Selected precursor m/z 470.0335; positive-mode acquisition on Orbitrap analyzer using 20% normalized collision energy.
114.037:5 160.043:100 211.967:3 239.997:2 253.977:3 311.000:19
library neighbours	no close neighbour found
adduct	[M+H]+
candidate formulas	C19H17Cl2N3O5S (-0.8 ppm), C19H14Cl2F5NO3 (-1.8 ppm), C12H21FNO11PS2 (-3.3 ppm), C18H5F6N5O4 (+3.5 ppm); 207 CHNOPSFCl formulas within 5 ppm
formula	C19H17Cl2N3O5S
name	dicloxacillin
smiles	Cc1onc(-c2c(Cl)cccc2Cl)c1C(=O)NC1C(=O)N2C1SC(C)(C)C2C(=O)O
